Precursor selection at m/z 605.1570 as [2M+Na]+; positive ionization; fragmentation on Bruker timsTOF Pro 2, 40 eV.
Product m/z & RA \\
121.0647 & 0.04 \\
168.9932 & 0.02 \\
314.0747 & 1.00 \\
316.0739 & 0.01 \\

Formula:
C14H14FN3OS
Precursor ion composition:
C28H28F2N6NaO2S2+
Identify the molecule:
N-ethyl-4-(4-fluoro-2,3-dihydro-1H-indole-1-carbonyl)-1,3-thiazol-2-amine
Molecular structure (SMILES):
CCNc1nc(C(=O)N2CCc3c(F)cccc32)cs1
